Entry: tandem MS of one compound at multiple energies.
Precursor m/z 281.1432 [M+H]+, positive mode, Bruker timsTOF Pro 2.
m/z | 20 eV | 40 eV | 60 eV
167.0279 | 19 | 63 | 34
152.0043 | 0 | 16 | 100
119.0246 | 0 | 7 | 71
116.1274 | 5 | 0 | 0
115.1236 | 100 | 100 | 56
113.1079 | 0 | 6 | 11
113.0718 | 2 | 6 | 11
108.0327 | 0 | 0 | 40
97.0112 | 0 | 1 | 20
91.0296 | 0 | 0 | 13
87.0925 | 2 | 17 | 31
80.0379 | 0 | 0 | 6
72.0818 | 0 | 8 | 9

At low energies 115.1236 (C6H15N2+) dominates the spectrum; 152.0043 (C6H4N2OS+) does so at high energies.
Assign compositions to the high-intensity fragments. 167.0279 C7H7N2OS+; 152.0043 C6H4N2OS+; 119.0246 C6H3N2O+; 115.1236 C6H15N2+; 113.1079 C6H13N2+; 113.0718 C5H9N2O+; 108.0327 C5H4N2O+; 91.0296 C5H3N2+. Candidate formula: C13H20N4OS. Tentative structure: CSc1cc(NC(=O)N2CCCN(C)CC2)ccn1. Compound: 4-methyl-N-[2-(methylsulfanyl)pyridin-4-yl]-1,4-diazepane-1-carboxamide.
